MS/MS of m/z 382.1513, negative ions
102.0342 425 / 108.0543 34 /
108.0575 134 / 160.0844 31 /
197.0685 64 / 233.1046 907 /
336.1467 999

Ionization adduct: [M+HCOO]-. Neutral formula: C18H19N5O2. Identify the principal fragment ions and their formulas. 336.1467 C18H18N5O2-; 233.1046 C11H13N4O2-; 102.0342 C7H4N-. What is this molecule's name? 4-cyano-N-[(3S,4S)-3-[(2-methylpyrimidin-4-yl)amino]oxan-4-yl]benzamide. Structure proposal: Cc1nccc(NC2COCCC2NC(=O)c2ccc(C#N)cc2)n1. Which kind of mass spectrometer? Bruker timsTOF Pro 2. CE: 40 eV. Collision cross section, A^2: 192.6.
